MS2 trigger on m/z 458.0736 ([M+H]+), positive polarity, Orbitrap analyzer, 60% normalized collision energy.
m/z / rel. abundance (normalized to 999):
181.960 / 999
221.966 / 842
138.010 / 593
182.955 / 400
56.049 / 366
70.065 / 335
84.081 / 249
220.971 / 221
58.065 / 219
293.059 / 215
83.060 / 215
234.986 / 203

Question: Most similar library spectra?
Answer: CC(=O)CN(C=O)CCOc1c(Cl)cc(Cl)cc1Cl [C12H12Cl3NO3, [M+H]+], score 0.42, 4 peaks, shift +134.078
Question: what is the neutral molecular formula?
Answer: C21H21BrClN5
Question: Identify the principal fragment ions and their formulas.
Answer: 293.059 C16H10ClN4+; 84.081 C5H10N+; 70.065 C4H8N+; 58.065 C3H8N+; 56.049 C3H6N+
Question: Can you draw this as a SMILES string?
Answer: CC1CN(c2nc(-c3ccc(Cl)cc3)nnc2-c2ccc(Br)cc2)CC(C)N1
Question: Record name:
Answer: 6-(4-bromophenyl)-3-(4-chlorophenyl)-5-(3,5-dimethyl-1-piperazinyl)-1,2,4-triazine
